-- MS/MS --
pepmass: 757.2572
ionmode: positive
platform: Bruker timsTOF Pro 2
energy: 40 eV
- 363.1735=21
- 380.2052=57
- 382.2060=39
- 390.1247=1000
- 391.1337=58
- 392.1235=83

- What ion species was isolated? [2M+Na]+
- What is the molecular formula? C20H21N3O2S
- What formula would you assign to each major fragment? 390.1247 C20H21N3NaO2S+
